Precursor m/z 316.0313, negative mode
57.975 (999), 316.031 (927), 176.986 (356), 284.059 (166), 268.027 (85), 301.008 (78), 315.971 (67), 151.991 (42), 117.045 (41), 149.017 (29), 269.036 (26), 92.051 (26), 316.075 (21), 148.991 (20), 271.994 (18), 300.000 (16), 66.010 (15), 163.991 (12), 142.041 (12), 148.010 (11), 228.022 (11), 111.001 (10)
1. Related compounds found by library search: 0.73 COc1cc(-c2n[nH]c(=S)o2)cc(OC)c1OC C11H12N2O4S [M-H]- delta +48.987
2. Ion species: [M-H]-
3. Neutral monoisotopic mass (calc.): 317.0390
4. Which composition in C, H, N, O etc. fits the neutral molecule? C15H12ClN3OS
5. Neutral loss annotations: CH3 (a methyl radical) to 301.008
6. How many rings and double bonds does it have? 11
7. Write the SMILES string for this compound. COc1ccc(Cl)cc1-c1n[nH]c(=S)n1-c1ccccc1
8. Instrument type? Orbitrap ID-X, MSn scans merged into one pseudo-MS2
9. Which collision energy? stepped or merged NCE 20/30/40/60
